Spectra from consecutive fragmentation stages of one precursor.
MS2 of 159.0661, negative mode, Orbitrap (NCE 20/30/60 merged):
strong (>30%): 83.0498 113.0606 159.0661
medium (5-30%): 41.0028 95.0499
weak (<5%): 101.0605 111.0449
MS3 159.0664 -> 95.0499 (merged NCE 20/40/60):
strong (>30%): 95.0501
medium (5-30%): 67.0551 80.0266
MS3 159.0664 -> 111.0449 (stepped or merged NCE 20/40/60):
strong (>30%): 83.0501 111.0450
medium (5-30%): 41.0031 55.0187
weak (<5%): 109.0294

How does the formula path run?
C7H11O4- -(CH4O3)-> C6H7O-
C7H11O4- -(CH4O2)-> C6H7O2-
1. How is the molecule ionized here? [M-H]-
2. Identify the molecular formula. C7H12O4
3. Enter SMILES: OC(C)(C(=O)O)C1CCOC1
